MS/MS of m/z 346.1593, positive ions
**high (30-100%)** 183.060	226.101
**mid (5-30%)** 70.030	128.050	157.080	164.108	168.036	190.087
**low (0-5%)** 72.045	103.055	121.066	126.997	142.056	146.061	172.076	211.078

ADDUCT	[M+H]+
NEUTRAL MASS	345.1511
FORMULA	C18H23N3O2S
PRECURSOR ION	C18H24N3O2S+
FRAGMENTS	226.101 C10H16N3OS+; 183.060 C8H11N2OS+; 157.080 C7H13N2S+
SMILES	c1(C2COCCN2C(=O)Nc2ncc(C(C)(C)C)s2)ccccc1
INSTRUMENT	Bruker timsTOF Pro 2
COLLISION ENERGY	40 eV
CCS	182.7
